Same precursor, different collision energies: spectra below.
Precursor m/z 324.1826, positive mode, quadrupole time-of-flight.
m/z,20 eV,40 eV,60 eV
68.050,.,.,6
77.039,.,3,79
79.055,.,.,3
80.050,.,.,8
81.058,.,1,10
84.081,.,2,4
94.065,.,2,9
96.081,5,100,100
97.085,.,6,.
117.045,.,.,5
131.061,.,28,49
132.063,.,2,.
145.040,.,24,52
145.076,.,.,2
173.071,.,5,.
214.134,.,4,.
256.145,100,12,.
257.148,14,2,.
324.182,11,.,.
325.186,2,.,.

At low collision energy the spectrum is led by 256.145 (C15H18N3O+); at high energy, 96.081 (C6H10N+) takes over.
1. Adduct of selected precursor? [M+H]+
2. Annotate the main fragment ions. 256.145 C15H18N3O+, 145.040 C8H5N2O+, 131.061 C8H7N2+, 96.081 C6H10N+, 77.039 C6H5+
3. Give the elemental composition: C18H21N5O
4. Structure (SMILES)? c1ccc(-c2noc(CCN3CCCC(n4ccnc4)C3)n2)cc1
5. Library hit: 3-(1H-imidazol-1-yl)-1-[2-(3-phenyl-1,2,4-oxadiazol-5-yl)ethyl]piperidine
